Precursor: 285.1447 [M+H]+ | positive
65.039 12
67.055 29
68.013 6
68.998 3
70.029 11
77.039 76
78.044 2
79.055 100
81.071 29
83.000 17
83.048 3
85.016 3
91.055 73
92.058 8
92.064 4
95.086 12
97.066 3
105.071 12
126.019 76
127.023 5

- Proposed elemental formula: C13H20N2O5
- Peak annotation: 126.019 C5H4NO3+, 79.055 C6H7+, 77.039 C6H5+
- Report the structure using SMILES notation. COc1cc(C(=O)NC(CCO)C2CCOCC2)on1
- Compound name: N-[3-hydroxy-1-(oxan-4-yl)propyl]-3-methoxy-1,2-oxazole-5-carboxamide
- Instrument: Bruker timsTOF Pro 2
- Energy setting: 60 eV
- Collision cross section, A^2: 165.2
